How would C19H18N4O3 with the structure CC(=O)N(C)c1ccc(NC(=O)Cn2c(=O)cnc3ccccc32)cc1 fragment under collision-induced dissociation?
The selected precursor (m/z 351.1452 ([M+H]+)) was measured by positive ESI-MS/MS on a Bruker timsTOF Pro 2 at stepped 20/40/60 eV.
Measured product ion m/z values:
351.146|19.7
187.051|50.2
165.102|12.5
159.056|26.9
131.061|100.0
104.050|9.4
77.039|3.4
